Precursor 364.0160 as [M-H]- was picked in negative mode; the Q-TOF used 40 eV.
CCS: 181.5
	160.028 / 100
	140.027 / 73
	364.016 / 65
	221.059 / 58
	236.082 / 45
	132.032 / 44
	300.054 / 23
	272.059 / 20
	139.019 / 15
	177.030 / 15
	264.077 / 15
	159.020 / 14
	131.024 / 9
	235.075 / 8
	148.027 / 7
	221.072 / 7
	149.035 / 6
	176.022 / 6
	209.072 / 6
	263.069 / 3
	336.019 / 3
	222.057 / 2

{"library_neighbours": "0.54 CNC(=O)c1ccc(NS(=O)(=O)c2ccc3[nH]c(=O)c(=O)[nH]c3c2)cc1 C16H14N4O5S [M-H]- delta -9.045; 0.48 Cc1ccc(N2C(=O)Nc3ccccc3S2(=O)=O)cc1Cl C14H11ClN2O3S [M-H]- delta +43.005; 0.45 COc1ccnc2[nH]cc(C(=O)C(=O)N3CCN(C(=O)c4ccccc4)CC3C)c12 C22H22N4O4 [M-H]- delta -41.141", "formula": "C15H12ClN3O4S", "precursor_ion": "C15H11ClN3O4S-", "smiles": "Cc1ccc(NS(=O)(=O)c2ccc3[nH]c(=O)c(=O)[nH]c3c2)cc1Cl"}
